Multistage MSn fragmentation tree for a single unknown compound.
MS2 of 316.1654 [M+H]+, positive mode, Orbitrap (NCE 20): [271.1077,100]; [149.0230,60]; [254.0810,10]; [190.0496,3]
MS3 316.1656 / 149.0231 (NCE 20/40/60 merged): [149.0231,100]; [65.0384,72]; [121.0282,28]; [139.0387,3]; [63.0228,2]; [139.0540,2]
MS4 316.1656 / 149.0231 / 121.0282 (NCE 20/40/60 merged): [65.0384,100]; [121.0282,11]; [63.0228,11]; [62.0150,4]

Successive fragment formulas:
C17H22N3O3+, minus C9H17N3 gives C8H5O3+, minus CO gives C7H5O2+
- what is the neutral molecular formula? C17H21N3O3
- Predicted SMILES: CN(C)C(CNC(=O)c1ccc2c(c1)OCO2)c1cccn1C
